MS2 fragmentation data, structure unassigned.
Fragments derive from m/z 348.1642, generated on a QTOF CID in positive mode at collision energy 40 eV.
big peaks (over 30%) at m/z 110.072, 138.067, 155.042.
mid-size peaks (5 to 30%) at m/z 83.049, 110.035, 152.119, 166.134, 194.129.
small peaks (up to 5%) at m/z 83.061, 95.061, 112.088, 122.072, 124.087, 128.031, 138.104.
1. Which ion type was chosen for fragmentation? [M+H]+
2. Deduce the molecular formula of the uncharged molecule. C17H19F2N5O
3. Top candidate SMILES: n1(CC)cc(NC(=O)C(C(C)C)n2cnc3cc(F)c(F)cc32)cn1
